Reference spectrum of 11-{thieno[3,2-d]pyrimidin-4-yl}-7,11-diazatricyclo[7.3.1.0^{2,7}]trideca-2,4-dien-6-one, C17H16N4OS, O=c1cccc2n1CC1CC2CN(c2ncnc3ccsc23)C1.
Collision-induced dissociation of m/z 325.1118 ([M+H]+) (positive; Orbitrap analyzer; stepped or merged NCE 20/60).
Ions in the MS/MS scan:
- +++ (over 30%): 160.0755 [C10H10NO+] 178.0432 [C8H8N3S+] 325.1116 [C17H17N4OS+]
- + (up to 5%): 44.0494 [C2H6N+] 117.0571 [C8H7N+] 132.0806 [C9H10N+] 135.0011 [C6H3N2S+] 142.0650 [C10H8N+] 164.0276 [C7H6N3S+] 166.0432 [C7H8N3S+]
